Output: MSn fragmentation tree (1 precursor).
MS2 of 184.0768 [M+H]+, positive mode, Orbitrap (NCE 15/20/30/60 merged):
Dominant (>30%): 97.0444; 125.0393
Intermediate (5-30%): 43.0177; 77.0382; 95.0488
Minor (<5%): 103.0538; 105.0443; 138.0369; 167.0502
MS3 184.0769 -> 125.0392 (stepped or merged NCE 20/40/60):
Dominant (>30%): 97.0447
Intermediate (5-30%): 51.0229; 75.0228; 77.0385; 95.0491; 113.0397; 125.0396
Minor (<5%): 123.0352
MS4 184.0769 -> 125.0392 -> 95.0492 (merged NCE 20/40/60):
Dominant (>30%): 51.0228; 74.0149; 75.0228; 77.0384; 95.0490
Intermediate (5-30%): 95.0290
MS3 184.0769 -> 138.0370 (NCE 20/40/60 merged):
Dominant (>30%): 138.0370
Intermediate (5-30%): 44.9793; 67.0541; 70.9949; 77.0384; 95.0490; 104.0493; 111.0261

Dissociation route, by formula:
C9H11FNO2+ -(C2H5NO)-> C7H6FO+
formula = C9H10FNO2
smiles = NC(CC(=O)O)c1cccc(F)c1
